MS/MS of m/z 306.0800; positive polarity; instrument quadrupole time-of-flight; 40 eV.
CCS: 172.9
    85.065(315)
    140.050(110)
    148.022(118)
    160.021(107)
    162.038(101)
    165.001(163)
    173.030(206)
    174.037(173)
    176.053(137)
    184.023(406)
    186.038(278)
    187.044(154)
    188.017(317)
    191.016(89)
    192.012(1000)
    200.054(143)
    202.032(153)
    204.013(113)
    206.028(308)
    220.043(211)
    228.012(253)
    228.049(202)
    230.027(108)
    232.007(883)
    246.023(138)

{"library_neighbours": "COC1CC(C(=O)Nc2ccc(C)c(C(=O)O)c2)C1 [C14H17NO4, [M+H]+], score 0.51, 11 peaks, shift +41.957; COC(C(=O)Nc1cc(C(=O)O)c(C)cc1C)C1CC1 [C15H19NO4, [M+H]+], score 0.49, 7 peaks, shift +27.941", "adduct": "[M+H]+", "formula": "C15H15NO4S", "fragments": "232.007 C11H6NO3S+, 192.012 C9H6NO2S+, 184.023 C11H6NS+", "rdbe": "9", "smiles": "COC1(C(=O)Nc2ccc3sc(C(=O)O)cc3c2)CCC1", "name": "5-(1-methoxycyclobutaneamido)-1-benzothiophene-2-carboxylic acid"}
